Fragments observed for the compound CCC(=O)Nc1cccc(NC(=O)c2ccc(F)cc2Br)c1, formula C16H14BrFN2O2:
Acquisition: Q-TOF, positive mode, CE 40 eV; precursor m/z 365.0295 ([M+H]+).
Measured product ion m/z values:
m/z 347.0214, abundance 5, id C16H13BrFN2O+; m/z 309.0046, abundance 7, id C13H11BrFN2O+; m/z 290.9938, abundance 5, id C13H9BrFN2+; m/z 200.9353, abundance 100, id C7H3BrFO+; m/z 199.9500, abundance 2, id C7H4BrFN+; m/z 172.9403, abundance 5, id C6H3BrF+; m/z 148.0767, abundance 3; m/z 135.0557, abundance 6, id C7H7N2O+; m/z 120.0811, abundance 2, id C8H10N+; m/z 110.0605, abundance 27; m/z 92.0496, abundance 8, id C6H6N+
CCS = 174.9
